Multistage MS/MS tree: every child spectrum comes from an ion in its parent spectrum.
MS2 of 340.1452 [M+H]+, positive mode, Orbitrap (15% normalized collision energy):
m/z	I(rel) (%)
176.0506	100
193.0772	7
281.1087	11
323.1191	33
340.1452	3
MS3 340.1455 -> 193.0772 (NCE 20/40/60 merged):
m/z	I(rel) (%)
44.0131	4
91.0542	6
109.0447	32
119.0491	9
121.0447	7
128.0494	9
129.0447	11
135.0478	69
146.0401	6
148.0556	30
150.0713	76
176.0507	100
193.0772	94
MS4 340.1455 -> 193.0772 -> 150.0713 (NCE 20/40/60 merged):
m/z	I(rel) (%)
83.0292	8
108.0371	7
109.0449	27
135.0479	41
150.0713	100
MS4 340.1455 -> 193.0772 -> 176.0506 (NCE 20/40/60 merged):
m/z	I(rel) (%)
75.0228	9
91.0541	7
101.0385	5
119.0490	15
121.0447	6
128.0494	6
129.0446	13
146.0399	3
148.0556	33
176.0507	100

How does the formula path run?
C19H19FN3O2+ -(C9H9NO)-> C10H10FN2O+ -(CHNO)-> C9H9FN+
C19H19FN3O2+ -(C9H9NO)-> C10H10FN2O+ -(H3N)-> C10H7FNO+
Question: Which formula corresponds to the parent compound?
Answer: C19H18FN3O2
Question: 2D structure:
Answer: Cn1cc(C(=O)NC(CC(N)=O)c2ccccc2)c2cc(F)ccc21
